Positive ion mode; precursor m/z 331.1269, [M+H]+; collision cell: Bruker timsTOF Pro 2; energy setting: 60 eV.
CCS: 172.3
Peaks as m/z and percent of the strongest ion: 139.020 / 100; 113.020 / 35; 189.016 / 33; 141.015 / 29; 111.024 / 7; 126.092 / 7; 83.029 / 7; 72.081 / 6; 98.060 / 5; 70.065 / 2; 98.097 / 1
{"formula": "C15H17F3N2O3", "groups": "amide, benzene ring, pyrrolidine, aryl fluoride", "smiles": "O=C(NCCC(=O)N1CCCC1)c1ccc(F)cc1OC(F)F"}
